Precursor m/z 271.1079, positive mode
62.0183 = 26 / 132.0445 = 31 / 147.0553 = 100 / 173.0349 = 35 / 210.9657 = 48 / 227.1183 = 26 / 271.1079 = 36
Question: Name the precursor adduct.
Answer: [M+H-2H2O]+
Question: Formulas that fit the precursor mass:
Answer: C15H18N2O5 (+0.6 ppm), C13H20F2N2O2S (+1.3 ppm), C16H22N2S2 (-2.2 ppm); 22 CHNOPSFCl formulas within 5 ppm
Question: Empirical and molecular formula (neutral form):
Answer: C15H18N2O5
Question: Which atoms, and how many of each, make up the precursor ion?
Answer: C15H15N2O3+
Question: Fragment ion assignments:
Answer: 227.1183 C14H15N2O+; 173.0349 C9H5N2O2+; 147.0553 C8H7N2O+; 132.0445 C8H6NO+
Question: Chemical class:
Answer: Benzenoids > Benzene and substituted derivatives > Benzoic acids and derivatives
Question: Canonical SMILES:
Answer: O=C(O)CCCCCC(=O)NN=Cc1ccccc1C(=O)O
Question: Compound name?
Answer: IDE1
Question: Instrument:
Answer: Orbitrap ID-X
Question: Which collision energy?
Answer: NCE 20%
